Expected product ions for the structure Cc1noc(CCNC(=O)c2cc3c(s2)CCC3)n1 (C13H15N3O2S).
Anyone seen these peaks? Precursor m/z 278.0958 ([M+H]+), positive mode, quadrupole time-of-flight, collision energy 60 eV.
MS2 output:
m/z 151.022/100 | 123.027/37 | 122.018/2 | 111.055/3 | 97.011/8 | 94.995/5 | 91.055/3 | 82.995/2 | 79.055/61 | 77.039/38 | 70.995/5
